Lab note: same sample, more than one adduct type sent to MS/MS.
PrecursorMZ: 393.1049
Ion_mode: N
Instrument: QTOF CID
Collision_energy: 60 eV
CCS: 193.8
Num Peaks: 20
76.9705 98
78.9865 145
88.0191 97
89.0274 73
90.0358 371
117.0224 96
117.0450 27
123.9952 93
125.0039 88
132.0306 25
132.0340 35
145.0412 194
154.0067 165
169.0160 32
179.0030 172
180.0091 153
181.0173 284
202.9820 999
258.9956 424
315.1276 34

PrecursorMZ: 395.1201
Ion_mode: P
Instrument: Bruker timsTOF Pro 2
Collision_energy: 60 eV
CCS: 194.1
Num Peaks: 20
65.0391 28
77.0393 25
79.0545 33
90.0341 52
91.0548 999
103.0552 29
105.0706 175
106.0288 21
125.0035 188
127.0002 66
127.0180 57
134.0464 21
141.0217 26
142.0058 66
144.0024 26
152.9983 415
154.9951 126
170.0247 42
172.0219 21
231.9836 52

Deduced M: 394.1122 from 393.1049 as [M-H]-; 394.1128 from 395.1201 as [M+H]+.
Formula: C19H23ClN2O3S
Key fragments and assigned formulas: from the [M+H]+ precursor, 231.9836 C8H7ClNO3S+, 127.0180 C9H3O+, 105.0706 C8H9+, 91.0548 C7H7+, 90.0341 C6H4N+
Proposed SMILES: CC(C)C(CNC(=O)c1ccc(Cl)c(NS(C)(=O)=O)c1)c1ccccc1
